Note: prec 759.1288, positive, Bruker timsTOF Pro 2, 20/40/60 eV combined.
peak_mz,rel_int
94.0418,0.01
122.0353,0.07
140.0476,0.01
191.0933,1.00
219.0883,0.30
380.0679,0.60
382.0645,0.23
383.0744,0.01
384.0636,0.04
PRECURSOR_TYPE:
[2M+H]+
Formula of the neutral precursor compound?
C16H15Cl2N5O2
Major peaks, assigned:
219.0883 C10H11N4O2+; 191.0933 C9H11N4O+; 122.0353 C5H4N3O+
Count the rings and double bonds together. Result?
11
Give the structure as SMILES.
Nc1nccnc1C(=O)N1CCCC1C(=O)Nc1cc(Cl)cc(Cl)c1
